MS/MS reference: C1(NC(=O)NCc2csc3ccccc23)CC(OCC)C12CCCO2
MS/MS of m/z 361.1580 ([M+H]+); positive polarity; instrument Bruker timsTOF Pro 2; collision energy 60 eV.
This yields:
strong (>30%): 80.0495 [C5H6N+] 147.0268 [C9H7S+]
medium (5-30%): 77.0385 [C6H5+] 79.0540 [C6H7+] 81.0698 [C6H9+] 82.0651 [C5H8N+] 93.0575 [C6H7N+] 103.0547 108.0810 [C7H10N+] 149.0237 [C8H5O3+]
weak (<5%): 91.0545 [C7H7+] 109.0648 [C7H9O+]
Ion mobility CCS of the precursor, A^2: 181.9
